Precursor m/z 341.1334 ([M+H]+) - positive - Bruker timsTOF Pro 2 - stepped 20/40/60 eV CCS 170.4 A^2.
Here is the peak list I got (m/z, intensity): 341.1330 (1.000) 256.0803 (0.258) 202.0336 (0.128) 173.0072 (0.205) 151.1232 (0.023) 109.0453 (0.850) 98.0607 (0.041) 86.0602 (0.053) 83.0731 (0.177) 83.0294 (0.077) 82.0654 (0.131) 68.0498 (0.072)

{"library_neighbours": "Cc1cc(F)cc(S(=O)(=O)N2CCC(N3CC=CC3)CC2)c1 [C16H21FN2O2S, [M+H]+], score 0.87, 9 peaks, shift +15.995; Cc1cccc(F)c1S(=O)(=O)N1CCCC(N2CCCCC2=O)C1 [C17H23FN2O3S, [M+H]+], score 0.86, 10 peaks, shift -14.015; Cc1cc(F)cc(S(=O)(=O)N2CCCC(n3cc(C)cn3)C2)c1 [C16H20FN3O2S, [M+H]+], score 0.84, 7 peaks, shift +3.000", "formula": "C16H21FN2O3S", "groups": "lactam; sulfonamide; benzene ring; piperidine; aryl fluoride", "smiles": "c1(S(=O)(=O)N2CCCC(N3CCCC3=O)C2)cccc(F)c1C", "name": "1-[1-(3-fluoro-2-methylbenzenesulfonyl)piperidin-3-yl]pyrrolidin-2-one"}
